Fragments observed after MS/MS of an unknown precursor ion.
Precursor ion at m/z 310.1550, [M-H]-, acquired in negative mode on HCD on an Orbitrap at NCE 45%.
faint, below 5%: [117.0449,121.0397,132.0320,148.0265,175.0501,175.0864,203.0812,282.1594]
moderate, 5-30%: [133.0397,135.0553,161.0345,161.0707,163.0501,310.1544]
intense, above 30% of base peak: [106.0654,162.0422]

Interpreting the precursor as [M-H]- gives M = 310.1550 + 1.0073, i.e. 311.1623 Da.
Tolerance 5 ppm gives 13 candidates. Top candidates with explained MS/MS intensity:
C13H22ClN7 -0.8 ppm, 45%
C11H18FN9O +1.4 ppm, 59%
C8H19F2N9O2 -2.3 ppm, 73%
C18H21N3O2 -3.5 ppm, 100%
C9H23FN7O2P -3.9 ppm, 72%
Scoring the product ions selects C18H21N3O2 (mass error -3.5 ppm, RDBE 10).
How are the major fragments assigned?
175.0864 C10H11N2O-, loss of C8H9NO
163.0501 C8H7N2O2-, loss of C10H13N
162.0422 C8H6N2O2-, loss of C10H14N
161.0707 C9H9N2O-, loss of C9H11NO
161.0345 C8H5N2O2-, loss of C10H15N
135.0553 C7H7N2O-, loss of C11H13NO
133.0397 C7H5N2O-, loss of C11H15NO
106.0654 C7H8N-, loss of C11H12N2O2
Likely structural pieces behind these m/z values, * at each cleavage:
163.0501 *Nc1cccc2c1NC(=O)CO2
162.0422 *Nc1cccc2c1NC(=O)CO2
161.0345 *Nc1cccc2c1NC(=O)CO2
106.0654 *N(C)c1ccccc1
In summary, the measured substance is CN(CCCNc1cccc2c1NC(=O)CO2)c1ccccc1, of composition C18H21N3O2.
